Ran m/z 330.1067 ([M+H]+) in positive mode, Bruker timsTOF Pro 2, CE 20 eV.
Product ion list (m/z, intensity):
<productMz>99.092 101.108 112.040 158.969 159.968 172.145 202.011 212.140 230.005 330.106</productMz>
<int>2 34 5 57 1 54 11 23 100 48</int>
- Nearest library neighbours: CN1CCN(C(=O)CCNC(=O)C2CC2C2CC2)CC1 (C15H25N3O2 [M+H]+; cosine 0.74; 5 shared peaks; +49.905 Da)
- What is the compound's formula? C12H19N5O2S2
- RDB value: 6
- Output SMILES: c1(SCC(=O)N(C)CC(=O)N2CCN(C)CC2)nncs1
